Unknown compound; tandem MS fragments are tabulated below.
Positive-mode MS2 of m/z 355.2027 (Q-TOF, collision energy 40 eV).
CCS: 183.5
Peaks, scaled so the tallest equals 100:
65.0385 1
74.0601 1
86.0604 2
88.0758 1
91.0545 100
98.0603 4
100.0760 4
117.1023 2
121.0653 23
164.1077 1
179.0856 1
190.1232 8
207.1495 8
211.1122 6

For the [M+H]+ case the neutral comes to 355.2027 - 1.0073 = 354.1954 Da.
At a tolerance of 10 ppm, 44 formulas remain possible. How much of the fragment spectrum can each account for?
C18H27FN2O4 -0.2 ppm, 95%
C21H26N2O3 +3.1 ppm, 100%
C18H30N2O3S -6.5 ppm, 96%
C16H24F2N6O -7.2 ppm, 96%
C14H23FN8O2 +7.4 ppm, 99%
Chosen: C21H26N2O3. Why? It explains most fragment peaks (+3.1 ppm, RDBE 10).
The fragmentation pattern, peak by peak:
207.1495 C12H19N2O+, loss of C9H8O2
190.1232 C12H16NO+, loss of C9H11NO2
121.0653 C8H9O+, loss of C13H18N2O2; methoxybenzyl
100.0760 C5H10NO+, loss of C16H17NO2; methylene-morpholinium
98.0603 C5H8NO+, loss of C16H19NO2
91.0545 C7H7+, loss of C14H20N2O3; benzyl/tropylium
Taken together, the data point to N-[(4-benzylmorpholin-2-yl)methyl]-2-(4-methoxyphenyl)acetamide (C21H26N2O3; COc1ccc(CC(=O)NCC2CN(Cc3ccccc3)CCO2)cc1).
